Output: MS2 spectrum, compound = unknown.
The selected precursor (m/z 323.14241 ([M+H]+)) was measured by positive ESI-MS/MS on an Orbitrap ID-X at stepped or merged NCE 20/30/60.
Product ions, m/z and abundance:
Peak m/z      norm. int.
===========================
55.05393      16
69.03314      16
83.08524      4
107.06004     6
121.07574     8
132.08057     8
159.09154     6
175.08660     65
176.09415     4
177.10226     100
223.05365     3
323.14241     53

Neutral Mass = 322.1351
Precursor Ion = C16H23N2O3S+
Fragments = 177.10226 C10H13N2O+; 175.08660 C10H11N2O+; 132.08057 C9H10N+; 69.03314 C4H5O+; 55.05393 C4H7+
Formula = C16H22N2O3S
Rdbe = 7
Groups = lactam, aniline nitrogen, sulfonamide, benzene ring
Smiles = O=C1CCCN1c1ccc(NS(=O)(=O)C2CCCCC2)cc1
